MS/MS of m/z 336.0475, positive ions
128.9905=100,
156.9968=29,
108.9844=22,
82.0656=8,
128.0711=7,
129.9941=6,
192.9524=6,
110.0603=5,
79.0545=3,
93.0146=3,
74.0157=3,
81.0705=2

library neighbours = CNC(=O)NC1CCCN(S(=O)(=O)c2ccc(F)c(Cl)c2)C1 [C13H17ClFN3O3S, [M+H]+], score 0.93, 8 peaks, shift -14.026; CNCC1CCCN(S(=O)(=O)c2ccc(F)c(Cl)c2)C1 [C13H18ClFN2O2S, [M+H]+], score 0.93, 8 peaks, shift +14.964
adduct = [M+H]+
candidate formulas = C13H15ClFNO4S (+2.4 ppm), C19H7F2NO3 (+2.5 ppm), C16H11F2NO3S (-7.6 ppm); 95 CHNOPSFCl formulas within 10 ppm
formula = C13H15ClFNO4S
smiles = CC1CCC(C(=O)O)CN1S(=O)(=O)c1cccc(Cl)c1F
instrument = Bruker timsTOF Pro 2
collision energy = 60 eV
ccs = 163.4
